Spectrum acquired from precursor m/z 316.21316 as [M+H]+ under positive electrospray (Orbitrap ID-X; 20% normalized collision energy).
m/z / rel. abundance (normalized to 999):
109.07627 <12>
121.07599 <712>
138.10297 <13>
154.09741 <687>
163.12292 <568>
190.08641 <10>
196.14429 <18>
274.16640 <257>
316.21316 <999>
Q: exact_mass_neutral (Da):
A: 315.2059
Q: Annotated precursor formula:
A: C17H26N5O+
Q: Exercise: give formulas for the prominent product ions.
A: 274.16640 C14H20N5O+, 163.12292 C10H15N2+, 154.09741 C7H12N3O+, 121.07599 C7H9N2+
Q: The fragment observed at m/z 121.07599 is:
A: C7H9N2+
Q: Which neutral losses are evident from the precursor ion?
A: C3H6 (propene) to 274.16640
Q: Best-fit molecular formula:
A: C17H25N5O
Q: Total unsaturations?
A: 8
Q: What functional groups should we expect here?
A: amide; pyrazole
Q: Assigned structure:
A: CC(C)n1ncc2c1C(NC(=O)Cc1c(C)n[nH]c1C)CCC2
